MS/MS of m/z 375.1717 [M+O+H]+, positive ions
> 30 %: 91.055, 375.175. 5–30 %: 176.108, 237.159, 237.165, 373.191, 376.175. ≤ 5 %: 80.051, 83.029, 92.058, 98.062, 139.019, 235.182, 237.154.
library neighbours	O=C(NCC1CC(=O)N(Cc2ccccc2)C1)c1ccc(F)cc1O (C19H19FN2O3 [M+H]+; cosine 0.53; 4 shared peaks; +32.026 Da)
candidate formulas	C20H23FN2O3 (+0.7 ppm), C15H32ClFN2S2 (+4.4 ppm), C18H20F2N6 (-6.3 ppm); 64 CHNOPSFCl formulas within 10 ppm
formula	C20H23FN2O3
diagnostic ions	91.055 = benzyl/tropylium
rdbe	10
smiles	CN(CC1(O)CCN(Cc2ccccc2)C1)C(=O)c1cc(F)ccc1O
instrument	Bruker timsTOF Pro 2
collision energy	20/40/60 eV combined
ccs	187.5
